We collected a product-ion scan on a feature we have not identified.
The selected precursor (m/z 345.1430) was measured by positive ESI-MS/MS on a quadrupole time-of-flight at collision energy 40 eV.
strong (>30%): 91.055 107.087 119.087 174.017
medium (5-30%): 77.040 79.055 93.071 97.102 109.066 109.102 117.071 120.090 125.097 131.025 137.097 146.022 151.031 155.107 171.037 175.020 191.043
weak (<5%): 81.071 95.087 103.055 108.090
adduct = [M+H]+
formula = C16H19F3N2O3
groups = amide; alcohol; pyridine; trifluoromethyl
smiles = O=C(NCC12CCCC(CO)(CO1)C2)c1cccnc1C(F)(F)F
name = N-{[1-(hydroxymethyl)-6-oxabicyclo[3.2.1]octan-5-yl]methyl}-2-(trifluoromethyl)pyridine-3-carboxamide
